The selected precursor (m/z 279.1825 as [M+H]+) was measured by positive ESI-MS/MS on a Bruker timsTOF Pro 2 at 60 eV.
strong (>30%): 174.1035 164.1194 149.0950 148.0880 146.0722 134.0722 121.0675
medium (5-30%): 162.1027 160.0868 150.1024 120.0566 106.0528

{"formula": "C14H22N4O2", "smiles": "COCC(=O)N1CCN(c2nccc(C(C)C)n2)CC1", "name": "2-methoxy-1-{4-[4-(propan-2-yl)pyrimidin-2-yl]piperazin-1-yl}ethan-1-one"}
